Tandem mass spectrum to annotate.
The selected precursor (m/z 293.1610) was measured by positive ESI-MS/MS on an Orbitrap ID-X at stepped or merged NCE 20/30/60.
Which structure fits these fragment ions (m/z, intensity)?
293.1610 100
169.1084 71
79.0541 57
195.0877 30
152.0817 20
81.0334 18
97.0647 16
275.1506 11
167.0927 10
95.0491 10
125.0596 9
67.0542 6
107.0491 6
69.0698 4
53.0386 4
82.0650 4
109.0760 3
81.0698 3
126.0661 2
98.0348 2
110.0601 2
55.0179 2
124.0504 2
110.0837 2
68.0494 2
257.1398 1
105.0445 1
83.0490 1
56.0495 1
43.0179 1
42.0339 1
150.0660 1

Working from [M+H]+: M = 293.1610 - 1.0073 = 292.1537 Da.
Candidates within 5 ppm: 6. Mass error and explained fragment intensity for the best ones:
C14H20N4O3 +0.6 ppm, 100%
C14H28O2S2 +2.2 ppm, 30%
C11H21FN4O4 -3.3 ppm, 77%
C9H21ClN8O +3.6 ppm, 83%
C8H21N8O2P +4.2 ppm, 89%
Given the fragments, C14H20N4O3 is the most plausible formula (+0.6 ppm; RDBE 7).
Diagnostic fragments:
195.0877 C8H11N4O2+, loss of C6H10O
169.1084 C7H13N4O+, loss of C7H8O2
152.0817 C7H10N3O+, loss of C7H11NO2
81.0334 C5H5O+, loss of C9H16N4O2
79.0541 C6H7+, loss of C8H14N4O3
Explained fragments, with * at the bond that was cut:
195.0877 *C(=O)N1CCC(c2n[nH]c(=O)[nH]2)CC1
169.1084 *N1CCC(c2n[nH]c(=O)[nH]2)CC1
152.0817 *CCC(CC*)c1n[nH]c(=O)[nH]1
81.0334 *CC1CCC(*)O1
Final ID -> O=C(C1CC2CCC1O2)N1CCC(c2n[nH]c(=O)[nH]2)CC1 | C14H20N4O3
